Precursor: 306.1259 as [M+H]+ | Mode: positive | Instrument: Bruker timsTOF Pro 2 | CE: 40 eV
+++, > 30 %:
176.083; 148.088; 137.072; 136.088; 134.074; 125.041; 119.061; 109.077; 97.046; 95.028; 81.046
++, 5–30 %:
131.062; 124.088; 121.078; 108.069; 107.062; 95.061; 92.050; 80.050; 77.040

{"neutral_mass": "305.1176", "precursor_ion": "C15H17FN3O3+", "fragments": "125.041 C7H6FO+; 97.046 C6H6F+; 95.028 C6H4F+", "formula": "C15H16FN3O3", "rdbe": "9", "groups": "amide; benzene ring; pyrazole; aryl fluoride", "smiles": "O=C(COc1ccccc1F)NC1CCOC1c1ccn[nH]1"}
